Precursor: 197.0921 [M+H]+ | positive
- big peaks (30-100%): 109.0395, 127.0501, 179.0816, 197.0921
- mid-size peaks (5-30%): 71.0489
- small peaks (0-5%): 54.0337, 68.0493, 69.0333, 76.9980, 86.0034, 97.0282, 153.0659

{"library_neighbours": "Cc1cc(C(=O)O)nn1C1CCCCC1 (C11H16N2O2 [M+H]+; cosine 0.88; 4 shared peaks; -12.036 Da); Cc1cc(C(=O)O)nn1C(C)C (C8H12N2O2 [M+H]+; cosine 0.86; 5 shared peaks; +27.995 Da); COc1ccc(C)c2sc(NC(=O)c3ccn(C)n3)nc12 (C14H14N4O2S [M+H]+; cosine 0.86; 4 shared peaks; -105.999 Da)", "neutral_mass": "196.0848", "formula": "C9H12N2O3", "precursor_ion": "C9H13N2O3+", "fragments": "179.0816 C9H11N2O2+, 127.0501 C5H7N2O2+, 109.0395 C5H5N2O+, 71.0489 C4H7O+", "smiles": "Cn1nc(C(=O)O)cc1C1CCCO1", "instrument": "Orbitrap ID-X", "collision_energy": "NCE 45"}
